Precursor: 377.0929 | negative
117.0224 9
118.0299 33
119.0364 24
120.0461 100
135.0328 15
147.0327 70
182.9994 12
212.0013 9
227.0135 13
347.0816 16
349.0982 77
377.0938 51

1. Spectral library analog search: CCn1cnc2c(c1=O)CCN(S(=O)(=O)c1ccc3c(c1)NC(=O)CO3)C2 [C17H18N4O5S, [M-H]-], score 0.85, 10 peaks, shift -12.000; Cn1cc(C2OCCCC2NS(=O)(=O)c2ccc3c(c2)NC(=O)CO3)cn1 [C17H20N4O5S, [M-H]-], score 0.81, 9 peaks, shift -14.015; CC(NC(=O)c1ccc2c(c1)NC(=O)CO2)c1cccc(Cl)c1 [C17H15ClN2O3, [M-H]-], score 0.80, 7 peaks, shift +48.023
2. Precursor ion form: [M-H]-
3. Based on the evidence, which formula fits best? C16H18N4O5S
4. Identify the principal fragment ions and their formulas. 349.0982 C15H17N4O4S-; 120.0461 C7H6NO-; 118.0299 C7H4NO-
5. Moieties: lactam, sulfonamide, benzene ring, pyrazole
6. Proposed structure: Cn1cc(C2OCCC2NS(=O)(=O)c2ccc3c(c2)NC(=O)CO3)cn1
7. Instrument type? Bruker timsTOF Pro 2
8. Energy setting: 40 eV
9. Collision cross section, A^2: 178.6
